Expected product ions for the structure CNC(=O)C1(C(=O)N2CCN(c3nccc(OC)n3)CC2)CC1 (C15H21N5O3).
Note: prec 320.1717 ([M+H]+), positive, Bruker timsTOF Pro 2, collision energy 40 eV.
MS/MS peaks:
Peak|m/z|Height|Annotation
1|69.034|28|C4H5O+
2|97.029|18|C5H5O2+
3|109.040|11|C5H5N2O+
4|126.057|89|C6H8NO2+
5|138.061|21|
6|150.067|22|C7H8N3O+
7|152.082|100|C7H10N3O+
8|164.073|19|C9H10NO2+
9|178.098|22|C9H12N3O+
10|179.094|23|C8H11N4O+
11|192.101|73|
12|195.124|27|C9H15N4O+
13|221.104|62|C10H13N4O2+
14|243.124|11|C13H15N4O+
15|271.119|56|C14H15N4O2+
16|289.129|15|C14H17N4O3+
Ion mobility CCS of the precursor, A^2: 169.2
